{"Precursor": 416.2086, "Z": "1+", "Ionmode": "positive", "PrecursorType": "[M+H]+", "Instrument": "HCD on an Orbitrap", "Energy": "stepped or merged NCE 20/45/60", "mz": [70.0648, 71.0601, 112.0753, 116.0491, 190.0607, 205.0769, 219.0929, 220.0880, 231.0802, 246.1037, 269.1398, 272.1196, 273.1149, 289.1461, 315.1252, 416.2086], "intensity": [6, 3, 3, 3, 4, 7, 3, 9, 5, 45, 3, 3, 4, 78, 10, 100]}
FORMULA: C21H26FN5O3
SMILES: COc1ccc(-c2ncnc(N3CCN(C(=O)NC4CCOCC4)CC3)c2F)cc1
NAME: 4-[5-Fluoro-6-(4-methoxyphenyl)pyrimidin-4-yl]-N-(oxan-4-yl)piperazine-1-carboxamide
